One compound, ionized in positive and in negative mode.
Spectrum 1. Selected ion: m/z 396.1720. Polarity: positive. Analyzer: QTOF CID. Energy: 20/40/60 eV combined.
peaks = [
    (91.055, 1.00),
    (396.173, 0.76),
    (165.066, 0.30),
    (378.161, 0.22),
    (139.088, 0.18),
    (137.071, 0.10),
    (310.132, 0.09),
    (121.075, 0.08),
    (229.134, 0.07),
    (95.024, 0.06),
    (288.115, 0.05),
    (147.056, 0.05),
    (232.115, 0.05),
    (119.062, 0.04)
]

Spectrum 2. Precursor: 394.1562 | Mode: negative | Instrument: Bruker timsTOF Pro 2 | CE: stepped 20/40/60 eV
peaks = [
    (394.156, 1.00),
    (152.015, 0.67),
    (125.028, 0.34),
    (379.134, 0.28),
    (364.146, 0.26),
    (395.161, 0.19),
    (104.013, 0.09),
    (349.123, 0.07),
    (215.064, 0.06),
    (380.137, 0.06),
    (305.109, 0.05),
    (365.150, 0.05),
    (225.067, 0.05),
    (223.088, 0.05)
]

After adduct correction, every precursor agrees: 395.1647 from 396.1720 as [M+H]+, 395.1635 from 394.1562 as [M-H]-.
FORMULA: C22H22FN3O3
FRAGMENTS: from the [M+H]+ precursor, 378.161 C22H21FN3O2+, 310.132 C21H16N3+, 165.066 C8H9N2O2+, 137.071 C7H9N2O+, 91.055 C7H7+
SMILES: COc1ccc(NC(=O)C2CCOC2c2ccnn2Cc2ccccc2)cc1F
